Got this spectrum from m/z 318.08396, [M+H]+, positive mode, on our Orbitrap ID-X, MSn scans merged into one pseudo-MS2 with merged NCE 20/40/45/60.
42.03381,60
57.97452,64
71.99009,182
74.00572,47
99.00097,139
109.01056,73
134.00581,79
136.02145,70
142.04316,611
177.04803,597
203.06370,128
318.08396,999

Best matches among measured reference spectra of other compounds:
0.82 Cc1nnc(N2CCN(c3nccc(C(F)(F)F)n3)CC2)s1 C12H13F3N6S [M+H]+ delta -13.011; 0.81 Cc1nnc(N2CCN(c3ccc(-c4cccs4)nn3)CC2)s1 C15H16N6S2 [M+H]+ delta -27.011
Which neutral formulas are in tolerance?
C14H15N5S2 (-0.6 ppm), C11H19ClF2NO3P (+2.4 ppm), C16H10F3N3O (-2.9 ppm), C10H15ClF3N3O3 (+4.0 ppm); 29 CHNOPSFCl formulas within 5 ppm
Formula:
C14H15N5S2
Neutral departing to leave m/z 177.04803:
C5H7N3S
Rings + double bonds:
10
What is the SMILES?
Cc1nnc(N2CCN(c3nsc4ccccc34)CC2)s1
What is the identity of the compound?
3-[4-(5-methyl-1,3,4-thiadiazol-2-yl)piperazin-1-yl]-1,2-benzothiazole
